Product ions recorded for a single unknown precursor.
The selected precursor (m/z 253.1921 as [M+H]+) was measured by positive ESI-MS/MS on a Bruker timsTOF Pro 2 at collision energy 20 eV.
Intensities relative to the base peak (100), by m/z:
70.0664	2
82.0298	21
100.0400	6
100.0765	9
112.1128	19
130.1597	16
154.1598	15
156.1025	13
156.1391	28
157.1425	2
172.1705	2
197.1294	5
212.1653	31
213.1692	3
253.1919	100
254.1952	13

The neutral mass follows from [M+H]+ as 253.1921 - 1.0073 = 252.1848 Da.
Searched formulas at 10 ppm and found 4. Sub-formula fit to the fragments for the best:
C11H25FN2O3 -0.4 ppm, 10%
C7H24N8S +1.4 ppm, 13%
C14H24N2O2 +4.1 ppm, 78%
C9H25ClN6 +7.5 ppm, 9%
m/z 156.1391 -> C9H18NO+ (from C14H24N2O2); no match within C7H24N8S.
Fragment-based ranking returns C14H24N2O2; error = +4.1 ppm, RDBE = 4.
Key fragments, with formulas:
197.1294 C10H17N2O2+, loss of butene (C4H8)
156.1391 C9H18NO+, loss of C5H7NO
154.1598 C10H20N+, loss of C4H5NO2
130.1597 C8H20N+, loss of C6H5NO2
112.1128 C7H14N+, loss of C7H11NO2
100.0765 C5H10NO+, loss of C9H15NO
82.0298 C4H4NO+, loss of C10H21NO
ID: CCCCN(CCCC)C(=O)Cc1cc(C)no1  FORMULA: C14H24N2O2
